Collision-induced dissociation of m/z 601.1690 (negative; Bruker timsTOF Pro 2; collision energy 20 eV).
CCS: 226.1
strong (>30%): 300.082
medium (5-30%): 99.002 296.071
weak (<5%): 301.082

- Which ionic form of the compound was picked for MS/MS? [2M-H]-
- What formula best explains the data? C15H15N3O2S
- Which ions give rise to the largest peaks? 99.002 C3H3N2S-
- Which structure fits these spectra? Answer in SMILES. C#CCOc1ccc(CCNC(=O)Nc2nccs2)cc1
- Best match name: 1-{2-[4-(prop-2-yn-1-yloxy)phenyl]ethyl}-3-(1,3-thiazol-2-yl)urea
